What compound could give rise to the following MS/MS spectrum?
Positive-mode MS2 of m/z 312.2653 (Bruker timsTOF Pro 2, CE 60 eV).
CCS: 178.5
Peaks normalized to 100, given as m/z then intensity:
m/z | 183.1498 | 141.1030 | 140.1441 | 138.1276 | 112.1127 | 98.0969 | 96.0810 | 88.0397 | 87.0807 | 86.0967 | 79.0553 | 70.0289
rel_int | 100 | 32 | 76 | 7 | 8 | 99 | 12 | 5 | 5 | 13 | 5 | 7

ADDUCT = [M+H]+
FORMULA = C17H33N3O2
SMILES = CCCN1CCC(CNC(=O)N2CCOC(C)(CC)C2)CC1
NAME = 2-ethyl-2-methyl-N-[(1-propylpiperidin-4-yl)methyl]morpholine-4-carboxamide
